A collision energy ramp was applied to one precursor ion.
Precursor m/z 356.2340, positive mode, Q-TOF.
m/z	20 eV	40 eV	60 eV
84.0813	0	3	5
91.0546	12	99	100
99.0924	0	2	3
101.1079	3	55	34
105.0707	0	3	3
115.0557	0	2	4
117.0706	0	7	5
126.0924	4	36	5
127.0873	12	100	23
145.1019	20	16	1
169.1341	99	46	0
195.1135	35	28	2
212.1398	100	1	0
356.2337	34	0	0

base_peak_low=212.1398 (C10H18N3O2+); base_peak_high=91.0546 (C7H7+)
{"adduct": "[M+H]+", "fragments": "212.1398 C10H18N3O2+; 195.1135 C10H15N2O2+; 169.1341 C9H17N2O+; 145.1019 C11H13+; 127.0873 C6H11N2O+; 126.0924 C7H12NO+; 101.1079 C5H13N2+; 91.0546 C7H7+", "formula": "C21H29N3O2", "smiles": "O=C(C1CC1)N1CCCN(C(=O)NC(Cc2ccccc2)C2CC2)CC1", "name": "4-cyclopropanecarbonyl-N-(1-cyclopropyl-2-phenylethyl)-1,4-diazepane-1-carboxamide"}
